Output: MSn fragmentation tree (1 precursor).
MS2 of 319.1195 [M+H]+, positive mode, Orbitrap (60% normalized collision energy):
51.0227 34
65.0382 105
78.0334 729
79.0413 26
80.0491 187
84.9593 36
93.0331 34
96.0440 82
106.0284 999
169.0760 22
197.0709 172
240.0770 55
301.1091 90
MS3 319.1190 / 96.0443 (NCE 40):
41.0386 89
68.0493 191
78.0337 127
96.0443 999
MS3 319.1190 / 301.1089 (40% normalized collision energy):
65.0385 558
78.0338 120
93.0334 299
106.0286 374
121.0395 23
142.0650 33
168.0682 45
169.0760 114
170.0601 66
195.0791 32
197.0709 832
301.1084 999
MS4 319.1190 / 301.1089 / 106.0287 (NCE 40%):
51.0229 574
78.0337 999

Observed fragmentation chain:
C18H15N4O2+, minus H2O gives C18H13N4O+, minus C12H9N3 gives C6H4NO+
Which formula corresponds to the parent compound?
C18H14N4O2
Structure, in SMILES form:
O=C(Nc1ccccc1NC(=O)c1cccnc1)c1cccnc1
